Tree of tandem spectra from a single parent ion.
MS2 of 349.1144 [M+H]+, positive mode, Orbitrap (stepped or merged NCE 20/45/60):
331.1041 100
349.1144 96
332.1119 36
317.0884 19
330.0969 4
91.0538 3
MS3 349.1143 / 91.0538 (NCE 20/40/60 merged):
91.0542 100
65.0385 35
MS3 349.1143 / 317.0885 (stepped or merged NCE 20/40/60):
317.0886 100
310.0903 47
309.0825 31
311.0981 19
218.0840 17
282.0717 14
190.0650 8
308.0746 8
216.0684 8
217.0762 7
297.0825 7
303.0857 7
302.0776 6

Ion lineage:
C21H15F2N2O+, minus C14H8F2N2O gives C7H7+
C21H15F2N2O+, minus CH4O gives C20H11F2N2+
formula	C21H14F2N2O
smiles	Cc1ccccc1-c1c2nccc(-c3ccc(F)cc3F)c2cc[n+]1[O-]
name	p38 MAPK-IN-1
